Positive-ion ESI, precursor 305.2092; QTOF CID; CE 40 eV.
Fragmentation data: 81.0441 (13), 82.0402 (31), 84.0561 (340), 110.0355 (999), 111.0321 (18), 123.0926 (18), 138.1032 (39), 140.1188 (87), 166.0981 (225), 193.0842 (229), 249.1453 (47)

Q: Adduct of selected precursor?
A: [M+H]+
Q: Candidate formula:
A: C15H24N6O
Q: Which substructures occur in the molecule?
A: urea; pyrazole
Q: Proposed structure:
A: c1nn(CC(C)C)cc1NC(=O)Nc1cnn(CC(C)C)c1
